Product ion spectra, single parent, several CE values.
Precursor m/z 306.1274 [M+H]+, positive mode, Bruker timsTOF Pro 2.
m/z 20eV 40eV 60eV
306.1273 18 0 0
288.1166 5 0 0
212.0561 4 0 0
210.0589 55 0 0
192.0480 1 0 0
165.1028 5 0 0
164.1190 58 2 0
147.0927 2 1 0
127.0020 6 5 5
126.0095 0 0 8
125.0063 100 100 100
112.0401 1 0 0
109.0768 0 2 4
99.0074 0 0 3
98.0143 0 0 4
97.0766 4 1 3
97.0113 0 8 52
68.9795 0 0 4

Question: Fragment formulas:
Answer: 210.0589 C10H12NO2S+; 164.1190 C9H14N3+; 125.0063 C6H5OS+; 97.0113 C5H5S+
Question: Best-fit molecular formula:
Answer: C15H19N3O2S
Question: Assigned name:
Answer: N-[(2R,3S)-2-(1,5-dimethyl-1H-pyrazol-4-yl)oxolan-3-yl]-4-methylthiophene-3-carboxamide
Question: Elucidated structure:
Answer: Cc1cscc1C(=O)NC1CCOC1c1cnn(C)c1C
